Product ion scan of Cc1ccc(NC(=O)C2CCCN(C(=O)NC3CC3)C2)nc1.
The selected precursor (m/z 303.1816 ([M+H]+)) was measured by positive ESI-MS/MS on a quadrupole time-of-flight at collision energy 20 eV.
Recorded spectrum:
strong (>30%): 195.113 246.124 303.182
medium (5-30%): 109.076 112.076 135.056 220.145
weak (<5%): 84.081 94.065 121.076 167.119
